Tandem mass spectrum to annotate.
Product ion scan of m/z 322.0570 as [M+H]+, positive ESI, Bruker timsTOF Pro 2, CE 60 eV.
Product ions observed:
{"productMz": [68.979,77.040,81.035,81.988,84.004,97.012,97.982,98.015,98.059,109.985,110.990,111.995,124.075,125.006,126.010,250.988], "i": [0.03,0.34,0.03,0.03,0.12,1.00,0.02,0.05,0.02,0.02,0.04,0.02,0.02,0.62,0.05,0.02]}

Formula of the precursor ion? C15H16NO3S2+. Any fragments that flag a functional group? 77.040 = phenyl. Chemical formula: C15H15NO3S2. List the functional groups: amide, benzene ring, pyrrolidine, thiophene. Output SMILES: O=C(c1ccc(S(=O)(=O)c2ccccc2)s1)N1CCCC1.
